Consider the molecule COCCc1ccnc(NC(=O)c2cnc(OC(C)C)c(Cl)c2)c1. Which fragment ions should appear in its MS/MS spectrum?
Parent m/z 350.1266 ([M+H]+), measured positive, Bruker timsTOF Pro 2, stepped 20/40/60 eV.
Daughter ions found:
[308.081, 100][C14H15ClN3O3+] [350.127, 84][C17H21ClN3O3+] [155.986, 43][C6H3ClNO2+] [121.077, 32]
[153.103, 30][C8H13N2O+] [136.077, 18][C8H10NO+] [290.070, 16][C14H13ClN3O2+] [127.991, 12][C5H3ClNO+]
[104.051, 11][C7H6N+] [72.985, 5] [108.069, 5][C6H8N2+] [77.039, 4][C6H5+]
[276.054, 4][C13H11ClN3O2+] [291.064, 4] [154.087, 3] [258.044, 3][C13H9ClN3O+]
[332.116, 2][C17H19ClN3O2+] [122.061, 2][C7H8NO+] [109.066, 2] [99.995, 2][C4H3ClN+]
